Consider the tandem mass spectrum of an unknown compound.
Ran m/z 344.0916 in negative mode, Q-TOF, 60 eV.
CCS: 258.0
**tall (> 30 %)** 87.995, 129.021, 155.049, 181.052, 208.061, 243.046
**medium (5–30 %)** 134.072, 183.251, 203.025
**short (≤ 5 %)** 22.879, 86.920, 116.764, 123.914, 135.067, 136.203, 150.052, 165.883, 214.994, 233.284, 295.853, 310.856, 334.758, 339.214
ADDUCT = [M-H]-
NEUTRAL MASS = 345.0993
PRECURSOR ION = C16H15ClN5O2-
FORMULA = C16H16ClN5O2
GROUPS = carboxylic acid, pyridine, pyrazole, aryl chloride
SMILES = c1(C)nn(C)c2nc(C=Cc3c(Cl)c(C)nn3C)cc(C(=O)O)c12
